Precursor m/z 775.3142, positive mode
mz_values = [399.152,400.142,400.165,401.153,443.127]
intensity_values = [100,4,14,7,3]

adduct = [2M+Na]+
neutral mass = 376.1610
formula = C17H23F3N2O4
instrument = Bruker timsTOF Pro 2
collision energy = 40 eV
ccs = 261.8
